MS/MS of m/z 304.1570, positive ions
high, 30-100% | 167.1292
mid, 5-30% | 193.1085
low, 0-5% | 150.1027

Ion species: [M+H]+. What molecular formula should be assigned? C15H18FN5O. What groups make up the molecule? urea; benzene ring; pyrimidine; aryl fluoride. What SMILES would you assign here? Cc1cc(N(C)C)nc(CNC(=O)Nc2ccccc2F)n1. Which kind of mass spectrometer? Orbitrap ID-X. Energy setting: 30% (normalized).
